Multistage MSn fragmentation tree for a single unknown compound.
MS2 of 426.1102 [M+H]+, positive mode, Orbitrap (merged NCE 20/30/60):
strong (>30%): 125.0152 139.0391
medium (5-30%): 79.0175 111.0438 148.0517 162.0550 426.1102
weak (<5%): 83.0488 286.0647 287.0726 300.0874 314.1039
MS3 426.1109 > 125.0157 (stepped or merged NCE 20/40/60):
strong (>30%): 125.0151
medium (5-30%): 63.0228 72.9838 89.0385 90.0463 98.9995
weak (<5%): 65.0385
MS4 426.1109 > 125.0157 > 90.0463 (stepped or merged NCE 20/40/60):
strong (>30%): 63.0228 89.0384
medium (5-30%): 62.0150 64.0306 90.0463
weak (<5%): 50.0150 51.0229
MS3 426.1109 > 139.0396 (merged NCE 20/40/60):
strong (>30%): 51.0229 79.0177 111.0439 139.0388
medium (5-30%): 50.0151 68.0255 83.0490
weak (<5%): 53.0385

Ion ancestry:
C23H21ClNO5+ -(C16H15NO5)-> C7H6Cl+ -(Cl)-> C7H6+
C23H21ClNO5+ -(C16H14ClNO2)-> C7H7O3+
Molecular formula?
C23H20ClNO5
Best-matching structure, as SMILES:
COC(=O)c1ccc(COc2cccc3c2CCN(Cc2ccc(Cl)cc2)C3=O)o1
